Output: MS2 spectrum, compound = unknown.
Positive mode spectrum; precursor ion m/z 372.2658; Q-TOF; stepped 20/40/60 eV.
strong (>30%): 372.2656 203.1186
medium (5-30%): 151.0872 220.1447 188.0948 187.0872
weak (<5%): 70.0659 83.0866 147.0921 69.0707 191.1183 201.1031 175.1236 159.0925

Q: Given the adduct [M+H]+, what is the neutral mass? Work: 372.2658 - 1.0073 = 371.2585 Da.
The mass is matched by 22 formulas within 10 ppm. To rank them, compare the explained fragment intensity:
C22H33N3O2 +3.4 ppm, 95%
C17H34ClN7 +5.7 ppm, 63%
C15H30FN9O +7.5 ppm, 26%
C19H34FN3O3 +0.3 ppm, 13%
Fragment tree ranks C22H33N3O2 first (+3.4 ppm, RDBE 8).
What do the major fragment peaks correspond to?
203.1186 C12H15N2O+, loss of C10H19NO
188.0948 C11H12N2O+, loss of C11H22NO
187.0872 C11H11N2O+, loss of C11H23NO
Name: 1-[(oxan-4-yl)methyl]-4-{[4-(pyrrolidine-1-carbonyl)phenyl]methyl}piperazine; Formula: C22H33N3O2; SMILES: O=C(c1ccc(CN2CCN(CC3CCOCC3)CC2)cc1)N1CCCC1
